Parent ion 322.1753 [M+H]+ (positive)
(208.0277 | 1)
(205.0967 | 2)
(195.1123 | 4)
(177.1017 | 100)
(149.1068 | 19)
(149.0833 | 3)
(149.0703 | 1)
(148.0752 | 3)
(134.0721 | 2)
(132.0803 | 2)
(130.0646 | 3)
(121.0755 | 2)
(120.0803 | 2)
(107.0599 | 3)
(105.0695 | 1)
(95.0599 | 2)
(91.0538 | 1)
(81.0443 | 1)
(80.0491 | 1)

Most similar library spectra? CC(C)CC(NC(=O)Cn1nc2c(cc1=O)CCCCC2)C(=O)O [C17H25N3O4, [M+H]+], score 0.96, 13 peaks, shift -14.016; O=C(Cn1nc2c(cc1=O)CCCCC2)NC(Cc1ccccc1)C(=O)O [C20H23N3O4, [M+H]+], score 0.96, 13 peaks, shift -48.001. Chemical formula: C16H23N3O4. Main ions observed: 177.1017 C10H13N2O+, 149.1068 C9H13N2+, 149.0833 C9H11NO+, 148.0752 C9H10NO+, 107.0599 C6H7N2+. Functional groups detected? carboxylic acid, amide. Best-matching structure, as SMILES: CC(C)C(NC(=O)Cn1nc2c(cc1=O)CCCCC2)C(=O)O. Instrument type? Orbitrap ID-X. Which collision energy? NCE 60.
